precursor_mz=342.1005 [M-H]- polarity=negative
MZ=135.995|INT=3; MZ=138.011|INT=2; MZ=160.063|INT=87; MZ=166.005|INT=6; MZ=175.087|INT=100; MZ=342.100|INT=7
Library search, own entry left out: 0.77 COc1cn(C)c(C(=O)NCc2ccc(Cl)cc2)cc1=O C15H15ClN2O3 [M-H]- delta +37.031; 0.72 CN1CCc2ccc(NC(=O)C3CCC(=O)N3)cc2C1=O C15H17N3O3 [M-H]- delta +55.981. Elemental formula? C18H18ClN3O2. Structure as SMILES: CN1C(=O)CCc2cc(NC(=O)NCc3ccc(Cl)cc3)ccc21. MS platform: Orbitrap ID-X. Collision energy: NCE 20/30/60 merged.
